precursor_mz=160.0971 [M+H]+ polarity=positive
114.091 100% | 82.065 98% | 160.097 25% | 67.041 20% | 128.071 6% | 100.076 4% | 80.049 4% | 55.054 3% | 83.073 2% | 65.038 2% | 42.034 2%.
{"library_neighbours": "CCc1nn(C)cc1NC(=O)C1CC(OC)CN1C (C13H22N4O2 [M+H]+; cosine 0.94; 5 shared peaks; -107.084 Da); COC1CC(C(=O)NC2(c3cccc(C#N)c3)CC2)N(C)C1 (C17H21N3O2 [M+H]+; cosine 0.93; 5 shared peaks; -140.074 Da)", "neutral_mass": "159.0895", "formula": "C7H13NO3", "precursor_ion": "C7H14NO3+", "fragments": "128.071 C6H10NO2+, 114.091 C6H12NO+, 100.076 C5H10NO+, 82.065 C5H8N+, 80.049 C5H6N+, 67.041 C4H5N+, 55.054 C4H7+", "neutral_losses": "CH4O (methanol) to 128.071; CH2O2 (formic acid (or H2O + CO)) to 114.091", "class": "Organic acids and derivatives > Carboxylic acids and derivatives", "smiles": "COC1CC(C(=O)O)N(C)C1", "name": "(2S,4S)-4-Methoxy-1-methylpyrrolidine-2-carboxylic acid", "reported_from": "Petiveria alliacea", "instrument": "Orbitrap ID-X", "collision_energy": "NCE 20/30/60 merged"}
